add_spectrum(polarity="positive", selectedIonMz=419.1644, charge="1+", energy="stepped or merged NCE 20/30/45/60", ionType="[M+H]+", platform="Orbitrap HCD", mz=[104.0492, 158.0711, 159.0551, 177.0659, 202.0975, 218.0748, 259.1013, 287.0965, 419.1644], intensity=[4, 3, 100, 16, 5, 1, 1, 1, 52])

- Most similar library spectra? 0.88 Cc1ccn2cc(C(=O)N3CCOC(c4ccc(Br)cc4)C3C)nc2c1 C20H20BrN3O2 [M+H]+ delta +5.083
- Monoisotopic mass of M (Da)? 418.1576
- Identify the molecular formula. C22H22N6OS
- Chemical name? 1-METHYL-3-{4-[5-(4-METHYL-1,3-THIAZOL-2-YL)PYRIDIN-2-YL]PIPERAZINE-1-CARBONYL}-1H-INDAZOLE
- Please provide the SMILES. Cc1csc(-c2ccc(N3CCN(C(=O)c4nn(C)c5ccccc45)CC3)nc2)n1
